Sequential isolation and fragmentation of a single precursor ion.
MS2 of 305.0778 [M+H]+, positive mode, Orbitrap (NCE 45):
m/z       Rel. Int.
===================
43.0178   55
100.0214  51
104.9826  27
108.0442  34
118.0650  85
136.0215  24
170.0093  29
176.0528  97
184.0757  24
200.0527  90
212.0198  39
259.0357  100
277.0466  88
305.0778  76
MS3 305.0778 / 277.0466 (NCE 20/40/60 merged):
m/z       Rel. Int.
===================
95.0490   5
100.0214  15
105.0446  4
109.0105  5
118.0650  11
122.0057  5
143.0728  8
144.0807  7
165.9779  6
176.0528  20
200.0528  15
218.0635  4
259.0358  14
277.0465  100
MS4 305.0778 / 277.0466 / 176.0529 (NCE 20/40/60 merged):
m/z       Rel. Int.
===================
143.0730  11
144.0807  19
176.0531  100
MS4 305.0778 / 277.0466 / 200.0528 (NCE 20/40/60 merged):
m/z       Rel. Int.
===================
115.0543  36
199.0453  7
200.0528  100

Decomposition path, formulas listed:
C15H17N2OS2+, minus C2H4 gives C13H13N2OS2+
- State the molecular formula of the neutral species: C15H16N2OS2
- What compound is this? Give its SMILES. CCSc1nc(=S)n(-c2ccccc2)c(C)c1C(C)=O
